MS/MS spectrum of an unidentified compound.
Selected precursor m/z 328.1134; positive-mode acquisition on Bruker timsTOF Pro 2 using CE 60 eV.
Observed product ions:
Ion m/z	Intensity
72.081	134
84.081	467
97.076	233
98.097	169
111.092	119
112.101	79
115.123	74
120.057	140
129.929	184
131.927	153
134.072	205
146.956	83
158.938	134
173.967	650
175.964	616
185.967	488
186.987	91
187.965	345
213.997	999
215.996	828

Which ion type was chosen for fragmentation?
[M+H]+
What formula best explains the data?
C13H22BrN5
Canonical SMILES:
CCN1CCN(C(C)CNc2ncncc2Br)CC1
Which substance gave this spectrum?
5-bromo-N-[2-(4-ethylpiperazin-1-yl)propyl]pyrimidin-4-amine
